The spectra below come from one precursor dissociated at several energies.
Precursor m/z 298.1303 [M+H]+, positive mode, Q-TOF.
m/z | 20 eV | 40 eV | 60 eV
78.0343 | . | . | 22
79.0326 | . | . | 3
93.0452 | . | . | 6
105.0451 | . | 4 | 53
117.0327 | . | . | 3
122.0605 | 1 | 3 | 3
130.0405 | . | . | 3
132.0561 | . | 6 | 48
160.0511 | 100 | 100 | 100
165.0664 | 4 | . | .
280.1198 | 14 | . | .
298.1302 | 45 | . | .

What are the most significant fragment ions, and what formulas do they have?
280.1198 C15H14N5O+, 160.0511 C8H6N3O+, 132.0561 C7H6N3+, 105.0451 C6H5N2+, 78.0343 C5H4N+
Neutral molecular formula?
C15H15N5O2
Which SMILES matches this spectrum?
COc1ccnc(CNC(=O)c2cnn3ccc(C)nc23)c1
